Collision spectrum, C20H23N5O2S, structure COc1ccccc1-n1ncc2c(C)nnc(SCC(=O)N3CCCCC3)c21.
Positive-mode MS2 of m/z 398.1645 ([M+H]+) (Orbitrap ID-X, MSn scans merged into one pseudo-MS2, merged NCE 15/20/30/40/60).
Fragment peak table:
mz | 151.0208 | 209.0820 | 224.0692 | 225.0770 | 237.0770 | 241.0540 | 242.0381 | 270.0569 | 285.0805 | 313.0753
I(rel) | 2 | 2 | 9 | 5 | 2 | 5 | 9 | 12 | 48 | 100
assignment | - | C12H9N4+ | - | C12H9N4O+ | C13H9N4O+ | C12H9N4S+ | C12H8N3OS+ | - | C14H13N4OS+ | C15H13N4O2S+
